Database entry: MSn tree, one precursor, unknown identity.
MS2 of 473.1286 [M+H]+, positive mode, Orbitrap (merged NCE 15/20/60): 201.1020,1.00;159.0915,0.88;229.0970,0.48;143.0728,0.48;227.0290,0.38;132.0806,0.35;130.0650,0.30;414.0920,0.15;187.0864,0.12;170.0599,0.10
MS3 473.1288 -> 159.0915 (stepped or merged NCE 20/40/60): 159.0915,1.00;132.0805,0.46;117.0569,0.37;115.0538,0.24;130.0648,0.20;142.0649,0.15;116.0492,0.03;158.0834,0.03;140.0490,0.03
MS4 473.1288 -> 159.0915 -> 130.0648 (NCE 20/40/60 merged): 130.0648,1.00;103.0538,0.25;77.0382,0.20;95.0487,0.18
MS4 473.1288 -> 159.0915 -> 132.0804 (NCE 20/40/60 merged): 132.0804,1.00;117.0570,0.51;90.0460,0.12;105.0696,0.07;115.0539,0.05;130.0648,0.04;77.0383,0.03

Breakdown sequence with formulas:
C22H19F6N2O3+ -(C12H8F6O3)-> C10H11N2+ -(CH3N)-> C9H8N+
C22H19F6N2O3+ -(C12H8F6O3)-> C10H11N2+ -(CHN)-> C9H10N+
Provide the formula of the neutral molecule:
C22H18F6N2O3
Which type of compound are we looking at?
Amino acids, peptides, and analogues
SMILES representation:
CC(=O)NC(Cc1c[nH]c2ccccc12)C(=O)OCc1cc(C(F)(F)F)cc(C(F)(F)F)c1
